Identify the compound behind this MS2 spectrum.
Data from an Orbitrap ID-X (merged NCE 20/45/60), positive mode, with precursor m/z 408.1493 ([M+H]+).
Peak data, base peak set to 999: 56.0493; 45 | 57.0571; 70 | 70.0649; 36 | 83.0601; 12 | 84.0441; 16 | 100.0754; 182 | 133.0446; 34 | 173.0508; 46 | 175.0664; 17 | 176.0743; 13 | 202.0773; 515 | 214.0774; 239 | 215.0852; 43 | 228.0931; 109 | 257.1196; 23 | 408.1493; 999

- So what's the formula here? C18H22FN5O3S
- What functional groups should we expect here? aniline nitrogen, sulfonamide, benzene ring, morpholine, aryl fluoride
- What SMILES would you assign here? CN(C1CN(c2ccc(-c3ccc(F)cc3)nn2)C1)S(=O)(=O)N1CCOCC1
